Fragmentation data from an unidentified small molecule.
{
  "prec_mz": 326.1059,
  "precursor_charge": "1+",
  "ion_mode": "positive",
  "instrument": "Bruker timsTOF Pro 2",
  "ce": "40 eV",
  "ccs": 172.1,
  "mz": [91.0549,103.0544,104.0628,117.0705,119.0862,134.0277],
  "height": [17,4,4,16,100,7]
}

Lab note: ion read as [M+H]+, so M = 326.1059 - 1.0073 = 325.0986 Da.
Taking C15H19NO5S from the 58 candidates at 10 ppm (+0.7 ppm error, RDBE 7).
Product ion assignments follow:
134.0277 C4H8NO2S+, loss of C11H12O3
119.0862 C9H11+, loss of C6H9NO5S
117.0705 C9H9+, loss of C6H11NO5S
104.0628 C8H8+, loss of C7H12NO5S
103.0544 C8H7+, loss of C7H13NO5S
91.0549 C7H7+, loss of C8H13NO5S; benzyl/tropylium
Final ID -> CCc1ccccc1CC(=O)N1CCS(=O)(=O)CC1C(=O)O | C15H19NO5S
